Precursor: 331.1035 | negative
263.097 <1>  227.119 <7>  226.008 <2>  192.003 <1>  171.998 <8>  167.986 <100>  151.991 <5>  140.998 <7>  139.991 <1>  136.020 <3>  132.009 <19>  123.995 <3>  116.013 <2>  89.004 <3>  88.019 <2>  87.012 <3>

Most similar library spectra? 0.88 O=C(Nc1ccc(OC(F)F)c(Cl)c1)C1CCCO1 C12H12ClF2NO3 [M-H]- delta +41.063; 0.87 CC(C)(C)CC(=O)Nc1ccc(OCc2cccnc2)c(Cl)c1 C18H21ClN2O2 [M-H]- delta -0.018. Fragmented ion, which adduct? [M-H]-. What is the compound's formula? C15H19ClF2N2O2. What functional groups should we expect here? amide, tertiary amine, benzene ring, piperidine, aryl chloride. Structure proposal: CC1CC(C(=O)Nc2ccc(OC(F)F)c(Cl)c2)CCN1C. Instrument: Bruker timsTOF Pro 2. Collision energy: 60 eV. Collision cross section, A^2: 178.8.
